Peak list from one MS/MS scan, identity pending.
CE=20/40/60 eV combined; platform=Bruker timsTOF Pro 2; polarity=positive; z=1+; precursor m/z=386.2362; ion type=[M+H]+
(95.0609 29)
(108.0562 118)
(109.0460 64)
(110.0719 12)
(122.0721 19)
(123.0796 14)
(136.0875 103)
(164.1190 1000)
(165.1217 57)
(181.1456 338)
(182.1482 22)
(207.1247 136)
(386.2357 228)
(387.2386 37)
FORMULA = C21H28FN5O
GROUPS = aniline nitrogen; urea; benzene ring; piperidine; pyrazole; aryl fluoride
NAME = 3-{1-[(3-fluorophenyl)methyl]cyclobutyl}-1-[1-(1-methyl-1H-pyrazol-4-yl)piperidin-3-yl]urea
SMILES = Cn1cc(N2CCCC(NC(=O)NC3(Cc4cccc(F)c4)CCC3)C2)cn1
